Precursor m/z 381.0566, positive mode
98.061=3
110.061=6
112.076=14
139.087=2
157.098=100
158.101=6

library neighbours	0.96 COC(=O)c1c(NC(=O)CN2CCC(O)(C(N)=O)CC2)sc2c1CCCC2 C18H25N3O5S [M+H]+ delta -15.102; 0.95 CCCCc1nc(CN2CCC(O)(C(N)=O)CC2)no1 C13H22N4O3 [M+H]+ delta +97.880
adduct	[M+H]+
formula	C15H17BrN4O3
smiles	NC(=O)C1(O)CCN(Cc2nnc(-c3ccccc3Br)o2)CC1
instrument	Bruker timsTOF Pro 2
collision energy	40 eV
ccs	181.6
